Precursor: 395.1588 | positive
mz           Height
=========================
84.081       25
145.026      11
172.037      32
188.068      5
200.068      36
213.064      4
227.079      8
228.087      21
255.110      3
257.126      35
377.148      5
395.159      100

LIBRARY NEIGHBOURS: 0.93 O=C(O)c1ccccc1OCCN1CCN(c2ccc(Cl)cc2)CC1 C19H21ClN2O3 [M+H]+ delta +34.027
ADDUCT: [M+H]+
FORMULA: C20H21F3N2O3
SMILES: O=C(O)c1ccccc1OCCN1CCN(c2cccc(C(F)(F)F)c2)CC1
INSTRUMENT: Bruker timsTOF Pro 2
COLLISION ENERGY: 20/40/60 eV combined
CCS: 192.6
